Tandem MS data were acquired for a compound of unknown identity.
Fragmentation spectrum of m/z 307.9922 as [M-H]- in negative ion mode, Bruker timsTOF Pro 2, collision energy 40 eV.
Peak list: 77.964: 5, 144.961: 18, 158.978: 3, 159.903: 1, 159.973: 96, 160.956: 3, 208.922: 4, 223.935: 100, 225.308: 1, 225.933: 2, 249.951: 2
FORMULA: C11H13Cl2NO3S
GROUPS: alcohol; sulfonamide; benzene ring; aryl chloride
SMILES: CC1(O)CC(NS(=O)(=O)c2cc(Cl)cc(Cl)c2)C1
NAME: 3,5-dichloro-N-[(1r,3s)-3-hydroxy-3-methylcyclobutyl]benzene-1-sulfonamide
